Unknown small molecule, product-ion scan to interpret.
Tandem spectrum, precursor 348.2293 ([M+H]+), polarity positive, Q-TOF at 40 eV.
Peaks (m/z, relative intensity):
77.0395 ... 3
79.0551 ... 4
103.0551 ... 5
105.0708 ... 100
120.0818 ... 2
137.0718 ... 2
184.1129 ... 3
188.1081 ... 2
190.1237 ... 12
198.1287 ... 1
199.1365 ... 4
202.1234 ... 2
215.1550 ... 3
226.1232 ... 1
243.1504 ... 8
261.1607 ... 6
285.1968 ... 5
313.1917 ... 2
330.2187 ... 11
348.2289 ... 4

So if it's [M+H]+, the molecule itself is 348.2293 - 1.0073 = 347.2220 Da.
With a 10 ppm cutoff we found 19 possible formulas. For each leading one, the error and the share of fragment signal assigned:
C19H29N3O3 +3.3 ppm, 98%
C17H26FN7 -3.9 ppm, 90%
C12H26FN9O2 +7.7 ppm, 88%
A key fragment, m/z 330.2187, matches C19H28N3O2+ derived from C19H29N3O3 and has no counterpart in C17H26FN7.
Selected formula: C19H29N3O3 (error +3.3 ppm, RDBE 7).
Main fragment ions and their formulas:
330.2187 C19H28N3O2+, loss of water (H2O)
285.1968 C18H25N2O+, loss of CH5NO2
261.1607 C15H21N2O2+, loss of morpholine (C4H9NO)
243.1504 C15H19N2O+, loss of C4H11NO2
199.1365 C14H17N+, loss of C5H13N2O3
190.1237 C12H16NO+, loss of C7H14N2O2
105.0708 C8H9+, loss of C11H21N3O3
103.0551 C8H7+, loss of C11H23N3O3
79.0551 C6H7+, loss of C13H23N3O3
Fragment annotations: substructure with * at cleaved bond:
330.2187 *C1(CC(N)=O)CCCN(Cc2cccc(CN3CCOCC3)c2)C1
285.1968 *CC1(*)CCCN(Cc2cccc(CN3CCOCC3)c2)C1
261.1607 *Cc1cccc(CN2CCCC(O)(CC(N)=O)C2)c1
243.1504 *Cc1cccc(CN2CCCC(*)(CC(N)=O)C2)c1
Compound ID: 2-[3-hydroxy-1-({3-[(morpholin-4-yl)methyl]phenyl}methyl)piperidin-3-yl]acetamide; molecular formula C19H29N3O3; SMILES NC(=O)CC1(O)CCCN(Cc2cccc(CN3CCOCC3)c2)C1
Any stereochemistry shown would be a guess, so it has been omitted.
